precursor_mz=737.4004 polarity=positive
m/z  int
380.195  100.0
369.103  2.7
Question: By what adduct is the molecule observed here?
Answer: [2M+Na]+
Question: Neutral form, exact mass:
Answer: 357.2052
Question: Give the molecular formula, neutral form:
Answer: C20H27N3O3
Question: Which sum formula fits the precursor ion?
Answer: C40H54N6NaO6+
Question: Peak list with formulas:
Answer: 380.195 C20H27N3NaO3+
Question: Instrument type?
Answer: Bruker timsTOF Pro 2
Question: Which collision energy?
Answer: 20 eV
Question: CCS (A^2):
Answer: 280.7
